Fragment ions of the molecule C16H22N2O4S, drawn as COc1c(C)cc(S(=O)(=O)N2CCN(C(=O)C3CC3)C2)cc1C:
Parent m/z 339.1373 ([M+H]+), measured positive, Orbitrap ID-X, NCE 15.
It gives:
abundant [over 30%]: 112.0754 123.0914 271.1114
less abundant [5 to 30%]: 339.1369 69.0332 56.0493
low abundance [up to 5%]: 199.0423 253.1007
